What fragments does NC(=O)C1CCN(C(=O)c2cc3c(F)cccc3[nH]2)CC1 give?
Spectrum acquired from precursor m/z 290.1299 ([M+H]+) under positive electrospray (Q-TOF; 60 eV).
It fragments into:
(162.0357,14), (134.0408,32), (112.0761,21),
(107.0296,100), (94.0656,4), (84.0815,14)
CCS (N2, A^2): 165.5
